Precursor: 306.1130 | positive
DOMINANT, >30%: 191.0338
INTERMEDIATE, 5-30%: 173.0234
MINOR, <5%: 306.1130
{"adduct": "[M+H]+", "formula": "C19H15NO3", "fragments": "173.0234 C10H5O3+", "groups": "amide; benzene ring", "name": "3-(3,4-dihydroquinolin-1(2H)-ylcarbonyl)-1H-isochromen-1-one", "smiles": "O=C(c1cc2ccccc2c(=O)o1)N1CCCc2ccccc21", "instrument": "Orbitrap ID-X", "collision_energy": "NCE 30%"}
